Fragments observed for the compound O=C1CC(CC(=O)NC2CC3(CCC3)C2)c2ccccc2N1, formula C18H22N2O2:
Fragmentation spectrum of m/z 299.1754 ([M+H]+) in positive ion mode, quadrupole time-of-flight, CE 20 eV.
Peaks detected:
- 146.061 1.00 = C9H8NO+
- 154.123 0.16 = C9H16NO+
- 299.176 0.14 = C18H23N2O2+
- 205.098 0.05 = C11H13N2O2+
- 95.087 0.05 = C7H11+
- 112.113 0.04 = C7H14N+
CCS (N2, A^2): 176.8
